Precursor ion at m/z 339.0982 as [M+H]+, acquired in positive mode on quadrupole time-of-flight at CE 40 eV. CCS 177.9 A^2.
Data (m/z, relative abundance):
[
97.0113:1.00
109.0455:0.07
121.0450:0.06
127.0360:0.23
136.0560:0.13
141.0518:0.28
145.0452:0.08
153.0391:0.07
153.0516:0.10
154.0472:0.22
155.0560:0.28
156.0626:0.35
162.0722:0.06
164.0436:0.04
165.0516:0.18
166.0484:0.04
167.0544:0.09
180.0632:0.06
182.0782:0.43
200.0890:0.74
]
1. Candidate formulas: C16H16F2N2O2S (+2.6 ppm), C13H23ClN2O2S2 (+5.8 ppm), C12H23N2O3PS2 (+6.4 ppm); 98 CHNOPSFCl formulas within 10 ppm
2. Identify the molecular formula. C16H16F2N2O2S
3. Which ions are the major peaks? 200.0890 C10H12F2NO+; 182.0782 C10H10F2N+; 165.0516 C10H7F2+; 156.0626 C8H8F2N+; 154.0472 C8H6F2N+; 141.0518 C8H7F2+; 136.0560 C8H7FN+; 127.0360 C7H5F2+
4. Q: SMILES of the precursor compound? O=C(NCc1ccsc1)N1CCOC(c2ccc(F)c(F)c2)C1
